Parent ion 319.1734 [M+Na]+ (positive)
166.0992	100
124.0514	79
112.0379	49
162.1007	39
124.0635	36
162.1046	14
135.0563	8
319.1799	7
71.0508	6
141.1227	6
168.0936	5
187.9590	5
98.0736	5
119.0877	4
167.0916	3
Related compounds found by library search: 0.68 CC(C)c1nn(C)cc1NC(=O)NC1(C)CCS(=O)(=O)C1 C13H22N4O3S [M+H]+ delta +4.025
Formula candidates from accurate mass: C8H25N8O2P (+1.3 ppm), C12H26F2N4S (-1.5 ppm), C14H24N4O3 (-2.2 ppm), C12H23F3N4O (+6.0 ppm), C10H20N10O (+6.8 ppm); 14 CHNOPSFCl formulas within 10 ppm
State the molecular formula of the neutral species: C14H24N4O3
Main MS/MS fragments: 166.0992 C8H12N3O+; 135.0563 C7H7N2O+; 124.0514 C5H6N3O+; 112.0379 C3H7NNaO2+; 71.0508 C4H7O+
Report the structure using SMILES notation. Cc1cc(NC(=O)NCCC(=O)OC(C)C)nn1C(C)C
Instrument: Bruker timsTOF Pro 2
Which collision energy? 40 eV
CCS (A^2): 183.3
